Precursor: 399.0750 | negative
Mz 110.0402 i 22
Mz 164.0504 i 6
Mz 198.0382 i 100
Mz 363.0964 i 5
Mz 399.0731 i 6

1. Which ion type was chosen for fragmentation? [M+Cl]-
2. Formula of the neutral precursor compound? C18H18F2N2O2S
3. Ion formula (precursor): C18H18ClF2N2O2S-
4. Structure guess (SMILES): O=C(CCSCCC(=O)Nc1cccc(F)c1)Nc1cccc(F)c1
5. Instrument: Orbitrap ID-X
6. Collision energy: NCE 15/20/60 merged
